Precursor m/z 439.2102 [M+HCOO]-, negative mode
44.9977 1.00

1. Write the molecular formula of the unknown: C21H26N6O2
2. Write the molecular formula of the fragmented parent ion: C22H27N6O4-
3. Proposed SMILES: O=C(CCC(=O)N1CCC(c2ccccc2)=N1)N1CCCC(Cn2ccnn2)C1
4. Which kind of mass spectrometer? Orbitrap ID-X
5. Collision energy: NCE 30%
